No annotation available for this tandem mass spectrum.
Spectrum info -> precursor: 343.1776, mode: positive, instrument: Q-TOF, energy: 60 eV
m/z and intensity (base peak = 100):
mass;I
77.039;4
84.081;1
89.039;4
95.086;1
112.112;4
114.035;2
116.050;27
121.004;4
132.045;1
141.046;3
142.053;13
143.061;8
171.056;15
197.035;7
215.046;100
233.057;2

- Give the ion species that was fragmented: [M+H]+
- Based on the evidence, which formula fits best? C18H22N4O3
- Candidate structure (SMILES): NCCC1CCCCN1C(=O)c1cc(C(=O)O)n(-c2ccccc2)n1
- What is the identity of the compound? 3-[2-(2-aminoethyl)piperidine-1-carbonyl]-1-phenyl-1H-pyrazole-5-carboxylic acid
